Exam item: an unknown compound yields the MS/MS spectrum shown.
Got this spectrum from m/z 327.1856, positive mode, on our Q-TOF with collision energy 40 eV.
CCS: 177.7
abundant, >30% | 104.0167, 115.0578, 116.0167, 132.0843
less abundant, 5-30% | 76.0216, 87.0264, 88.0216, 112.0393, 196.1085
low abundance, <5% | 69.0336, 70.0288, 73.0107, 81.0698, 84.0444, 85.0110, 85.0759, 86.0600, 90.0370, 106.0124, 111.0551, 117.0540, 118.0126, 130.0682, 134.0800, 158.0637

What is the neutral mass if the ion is [M+H]+? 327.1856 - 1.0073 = 326.1783 Da.
10 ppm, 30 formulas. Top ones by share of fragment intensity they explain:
C12H27FN4O3S -1.4 ppm, 93%
C15H26N4O2S +2.1 ppm, 97%
C13H31N2O3PS -3.0 ppm, 90%
C12H30N4O2S2 -8.3 ppm, 76%
Going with C15H26N4O2S here - most fragments fit it, +2.1 ppm off, RDBE 5.
Subformula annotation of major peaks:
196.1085 C9H14N3O2+, loss of C6H13NS
132.0843 C6H14NS+, loss of C9H13N3O2
116.0167 C4H6NOS+, loss of C11H21N3O
115.0578 C6H11S+, loss of C9H16N4O2
104.0167 C3H6NOS+, loss of C12H21N3O
87.0264 C4H7S+, loss of C11H20N4O2
76.0216 C2H6NS+, loss of C13H21N3O2
Taken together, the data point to CC(C)c1noc(CCCNC(=O)N2CCSCCC2C)n1 (C15H26N4O2S).
